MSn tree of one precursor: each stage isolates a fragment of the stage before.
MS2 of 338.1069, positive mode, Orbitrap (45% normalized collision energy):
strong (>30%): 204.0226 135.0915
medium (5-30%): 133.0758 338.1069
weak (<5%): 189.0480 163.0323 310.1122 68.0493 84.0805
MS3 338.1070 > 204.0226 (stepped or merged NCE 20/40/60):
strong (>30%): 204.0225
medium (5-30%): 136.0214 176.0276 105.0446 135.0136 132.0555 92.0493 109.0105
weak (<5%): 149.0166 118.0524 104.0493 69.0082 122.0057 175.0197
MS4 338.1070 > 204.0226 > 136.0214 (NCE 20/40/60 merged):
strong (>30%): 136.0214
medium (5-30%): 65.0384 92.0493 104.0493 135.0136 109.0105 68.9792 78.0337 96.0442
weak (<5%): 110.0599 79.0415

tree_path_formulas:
C17H16N5OS+ -(C8H10N2)-> C9H6N3OS+
ADDUCT	[M+H]+
FORMULA	C17H15N5OS
SMILES	Cc1cc(C(=O)Nc2nc(-c3cccnc3)cs2)nc(C2CC2)n1
